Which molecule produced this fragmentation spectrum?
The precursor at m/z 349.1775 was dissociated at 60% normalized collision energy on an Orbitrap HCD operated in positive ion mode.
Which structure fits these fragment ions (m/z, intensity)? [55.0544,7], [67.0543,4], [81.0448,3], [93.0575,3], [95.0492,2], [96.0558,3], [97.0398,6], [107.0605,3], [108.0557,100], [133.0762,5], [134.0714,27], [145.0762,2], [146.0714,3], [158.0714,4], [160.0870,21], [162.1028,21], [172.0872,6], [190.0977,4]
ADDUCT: [M+H]+
FORMULA: C19H20N6O
SMILES: O=C(Nc1ccc(-c2cnc[nH]2)cc1)C1CCN(c2cnccn2)CC1
